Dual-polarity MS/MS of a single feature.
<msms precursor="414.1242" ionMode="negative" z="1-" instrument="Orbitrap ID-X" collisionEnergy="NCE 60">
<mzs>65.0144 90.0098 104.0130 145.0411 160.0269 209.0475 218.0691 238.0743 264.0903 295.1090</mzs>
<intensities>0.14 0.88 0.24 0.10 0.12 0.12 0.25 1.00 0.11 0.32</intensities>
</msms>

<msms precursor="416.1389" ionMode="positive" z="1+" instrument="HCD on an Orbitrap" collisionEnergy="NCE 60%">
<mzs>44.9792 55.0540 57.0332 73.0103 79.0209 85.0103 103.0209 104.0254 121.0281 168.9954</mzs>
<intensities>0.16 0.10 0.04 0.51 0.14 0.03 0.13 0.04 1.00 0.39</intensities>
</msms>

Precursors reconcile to 415.1315 from 414.1242 as [M-H]-; 415.1316 from 416.1389 as [M+H]+.
Q: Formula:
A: C19H21N5O4S
Q: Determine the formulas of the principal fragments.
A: from the [M-H]- precursor, 238.0743 C12H8N5O-; 218.0691 C9H8N5O2-; 209.0475 C11H5N4O-; 104.0130 C4N4-; 90.0098 C4N3-
Q: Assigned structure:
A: N#Cc1c(N2CCOCC2)n[nH]c1NC(=O)c1ccc(S(=O)(=O)CC2CC2)cc1
